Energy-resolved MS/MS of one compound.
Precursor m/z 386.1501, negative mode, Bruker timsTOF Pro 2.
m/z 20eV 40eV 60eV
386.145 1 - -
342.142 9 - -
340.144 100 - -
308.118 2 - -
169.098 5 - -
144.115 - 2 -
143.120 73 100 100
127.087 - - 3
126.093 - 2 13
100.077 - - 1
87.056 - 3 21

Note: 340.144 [C16H23ClN3O3-] is the top peak at low CE, replaced by 143.120 [C7H15N2O-] once the energy is high.
adduct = [M+HCOO]-
fragments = 340.144 C16H23ClN3O3-; 143.120 C7H15N2O-; 126.093 C7H12NO-; 87.056 C3H7N2O-
formula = C16H24ClN3O3
smiles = COc1cc(Cl)ccc1CNC(=O)NC(C)C(=O)NC(C)(C)C
